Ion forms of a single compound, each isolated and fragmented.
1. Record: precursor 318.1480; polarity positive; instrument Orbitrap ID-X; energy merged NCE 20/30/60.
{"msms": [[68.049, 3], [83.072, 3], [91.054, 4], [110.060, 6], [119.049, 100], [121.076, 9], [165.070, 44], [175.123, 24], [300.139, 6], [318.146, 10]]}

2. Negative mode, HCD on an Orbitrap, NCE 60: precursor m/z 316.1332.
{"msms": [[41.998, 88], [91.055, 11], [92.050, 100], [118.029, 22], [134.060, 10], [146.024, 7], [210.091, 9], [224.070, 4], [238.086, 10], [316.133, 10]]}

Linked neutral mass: 317.1407 from 318.1480 as [M+H]+, 317.1405 from 316.1332 as [M-H]-
Empirical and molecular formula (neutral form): C21H19NO2. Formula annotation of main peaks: from the [M-H]- precursor, 238.086 C15H12NO2-, 118.029 C7H4NO-, 92.050 C6H6N-, 91.055 C7H7-, 41.998 CNO-. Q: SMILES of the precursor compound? c1ccccc1C(O)c1cccc(NC(=O)c2ccc(C)cc2)c1.
